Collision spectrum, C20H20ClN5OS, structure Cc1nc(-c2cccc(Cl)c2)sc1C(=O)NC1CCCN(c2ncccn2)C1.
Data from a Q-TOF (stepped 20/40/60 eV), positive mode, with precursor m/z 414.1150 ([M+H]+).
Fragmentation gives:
strong (>30%): 134.0720 162.1033 207.9989 235.9938 414.1162
medium (5-30%): 70.9955 108.0562 166.9725 205.1090
weak (<5%): 79.0297
Collision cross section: 202.2
